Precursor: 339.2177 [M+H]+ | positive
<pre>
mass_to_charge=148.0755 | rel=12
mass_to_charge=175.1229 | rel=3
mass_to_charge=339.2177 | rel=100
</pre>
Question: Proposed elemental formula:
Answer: C20H26N4O
Question: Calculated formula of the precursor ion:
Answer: C20H27N4O+
Question: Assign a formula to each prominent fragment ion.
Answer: 148.0755 C9H10NO+
Question: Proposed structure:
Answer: CN(C)c1cccc(C(=O)NCC2CCN(c3ccccn3)CC2)c1
Question: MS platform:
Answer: Orbitrap ID-X
Question: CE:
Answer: NCE 20
